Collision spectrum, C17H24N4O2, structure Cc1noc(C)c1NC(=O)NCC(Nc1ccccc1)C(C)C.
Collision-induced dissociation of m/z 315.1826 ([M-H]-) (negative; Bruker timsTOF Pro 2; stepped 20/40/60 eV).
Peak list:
<Mz>70.028 92.049 111.055 113.036 177.140 203.119 259.134 274.159</Mz>
<int>3 6 3 100 4 38 3 32</int>
<ion>"" "C6H6N-" "C5H7N2O-" "" "C11H17N2-" "C12H15N2O-" "" ""</ion>
Collision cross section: 180.8
